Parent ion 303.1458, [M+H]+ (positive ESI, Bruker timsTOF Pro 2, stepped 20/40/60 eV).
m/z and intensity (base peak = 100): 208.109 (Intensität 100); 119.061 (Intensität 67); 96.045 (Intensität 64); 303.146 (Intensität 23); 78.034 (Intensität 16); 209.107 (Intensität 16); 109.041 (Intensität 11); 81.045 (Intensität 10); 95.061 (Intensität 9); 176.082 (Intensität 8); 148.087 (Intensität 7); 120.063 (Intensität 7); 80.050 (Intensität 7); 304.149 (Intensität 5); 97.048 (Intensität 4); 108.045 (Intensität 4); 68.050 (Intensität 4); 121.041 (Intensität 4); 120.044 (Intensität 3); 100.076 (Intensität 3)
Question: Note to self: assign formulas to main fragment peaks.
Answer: 208.109 C10H14N3O2+; 119.061 C7H7N2+; 96.045 C5H6NO+
Question: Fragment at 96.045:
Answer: C5H6NO+
Question: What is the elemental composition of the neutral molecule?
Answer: C15H18N4O3
Question: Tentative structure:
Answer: COC1CC(c2ncc[nH]2)N(C(=O)COc2cccnc2)C1
